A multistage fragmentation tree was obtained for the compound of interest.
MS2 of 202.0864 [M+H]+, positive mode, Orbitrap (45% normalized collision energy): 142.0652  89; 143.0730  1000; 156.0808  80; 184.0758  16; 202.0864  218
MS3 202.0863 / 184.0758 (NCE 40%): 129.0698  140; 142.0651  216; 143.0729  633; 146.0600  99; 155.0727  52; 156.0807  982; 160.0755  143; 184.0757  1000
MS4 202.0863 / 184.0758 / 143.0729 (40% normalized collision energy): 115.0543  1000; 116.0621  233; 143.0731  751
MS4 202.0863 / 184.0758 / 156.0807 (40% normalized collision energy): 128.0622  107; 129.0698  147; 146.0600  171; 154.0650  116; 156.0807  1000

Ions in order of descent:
C12H12NO2+, minus H2O gives C12H10NO+, minus C2HO gives C10H9N+
C12H12NO2+, minus H2O gives C12H10NO+, minus CO gives C11H10N+
Formula: C12H11NO2
Smiles: O=C(O)CCc1cncc2ccccc12
